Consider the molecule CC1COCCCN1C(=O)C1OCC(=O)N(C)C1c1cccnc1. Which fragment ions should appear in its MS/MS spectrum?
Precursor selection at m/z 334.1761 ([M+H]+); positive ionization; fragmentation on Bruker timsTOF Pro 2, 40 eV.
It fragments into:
# strong (30-100%)
121.0767 [C7H9N2+]	133.0769 [C8H9N2+]	161.0718 [C9H9N2O+]	191.0828 [C10H11N2O2+]
# medium (5-30%)
84.0452 [C4H6NO+]	92.0501 [C6H6N+]	106.0655 [C7H8N+]	116.1081 [C6H14NO+]	119.0614 [C7H7N2+]	120.0449 [C7H6NO+]	135.0923 [C8H11N2+]	140.0350 [C6H6NO3+]	148.0399 [C8H6NO2+]	154.1229 [C9H16NO+]	219.0778 [C11H11N2O3+]
